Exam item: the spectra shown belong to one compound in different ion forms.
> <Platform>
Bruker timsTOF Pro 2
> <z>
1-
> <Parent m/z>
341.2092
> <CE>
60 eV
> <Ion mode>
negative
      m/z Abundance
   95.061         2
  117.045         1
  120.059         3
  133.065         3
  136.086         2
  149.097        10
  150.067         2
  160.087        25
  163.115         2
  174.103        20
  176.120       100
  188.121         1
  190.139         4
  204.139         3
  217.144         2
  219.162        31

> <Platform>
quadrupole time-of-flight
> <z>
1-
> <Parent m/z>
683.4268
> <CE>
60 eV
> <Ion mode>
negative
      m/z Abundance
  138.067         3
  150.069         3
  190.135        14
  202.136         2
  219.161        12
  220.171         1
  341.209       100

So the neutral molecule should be 342.2165 from 341.2092 as [M-H]-; 342.2170 from 683.4268 as [2M-H]-.
1. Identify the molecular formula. C18H26N6O
2. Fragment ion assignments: from the [2M-H]- precursor, 341.209 C18H25N6O-; 219.161 C12H19N4-; 190.135 C11H16N3-
3. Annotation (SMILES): Cc1[nH]nc(C(=O)N2CC(c3nc(C(C)C)n[nH]3)C(C3CC3)C2)c1C
